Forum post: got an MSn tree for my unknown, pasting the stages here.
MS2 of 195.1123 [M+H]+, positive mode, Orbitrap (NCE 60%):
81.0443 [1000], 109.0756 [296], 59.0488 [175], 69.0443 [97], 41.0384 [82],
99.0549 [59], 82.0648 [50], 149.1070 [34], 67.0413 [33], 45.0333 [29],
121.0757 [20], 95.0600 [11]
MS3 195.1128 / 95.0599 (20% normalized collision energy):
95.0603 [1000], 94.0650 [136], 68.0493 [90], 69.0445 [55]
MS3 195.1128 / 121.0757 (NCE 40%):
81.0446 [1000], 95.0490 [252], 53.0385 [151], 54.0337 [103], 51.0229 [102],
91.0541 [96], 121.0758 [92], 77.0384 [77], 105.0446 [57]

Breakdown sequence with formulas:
C10H15N2O2+, minus C5H8O2 gives C5H7N2+
C10H15N2O2+, minus C3H6O2 gives C7H9N2+
{"formula": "C10H14N2O2", "smiles": "CC(C)(C(=O)O)n1ccc(C2CC2)n1"}
